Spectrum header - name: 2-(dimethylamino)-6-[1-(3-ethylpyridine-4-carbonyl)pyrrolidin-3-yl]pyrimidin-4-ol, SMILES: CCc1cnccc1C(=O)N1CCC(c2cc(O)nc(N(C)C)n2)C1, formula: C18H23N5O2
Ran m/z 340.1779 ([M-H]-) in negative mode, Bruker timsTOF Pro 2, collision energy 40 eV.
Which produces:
133.0396	11	C7H5N2O-
164.0827	10	C8H10N3O-
178.0983	100	C9H12N3O-
190.0991	16	C10H12N3O-
191.0948	5	C9H11N4O-
205.1088	17	C10H13N4O-
207.1259	16	C10H15N4O-
340.1773	80	C18H22N5O2-
Ion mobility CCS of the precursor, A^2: 199.9
